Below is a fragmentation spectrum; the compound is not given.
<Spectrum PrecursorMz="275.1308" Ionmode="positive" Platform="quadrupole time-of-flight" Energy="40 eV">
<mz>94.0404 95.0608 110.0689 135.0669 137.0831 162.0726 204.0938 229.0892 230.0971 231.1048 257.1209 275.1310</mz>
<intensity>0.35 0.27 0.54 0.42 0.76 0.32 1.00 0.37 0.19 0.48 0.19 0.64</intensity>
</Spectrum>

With [M+H]+ as the ion type, we get M = 275.1308 - 1.0073 = 274.1235.
Taking C14H15FN4O from the 21 candidates at 10 ppm (+1.9 ppm error, RDBE 9).
Assign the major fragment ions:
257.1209 C14H14FN4+, loss of water (H2O)
231.1048 C12H12FN4+, loss of C2H4O
229.0892 C12H10FN4+, loss of C2H6O
204.0938 C11H11FN3+, loss of C3H5NO
162.0726 C10H9FN+, loss of C4H7N3O
135.0669 C6H7N4+, loss of C8H9FO
94.0404 C4H4N3+, loss of C10H12FNO
Formula C14H15FN4O - structure Nc1nccc(N2CCOC(c3ccc(F)cc3)C2)n1.
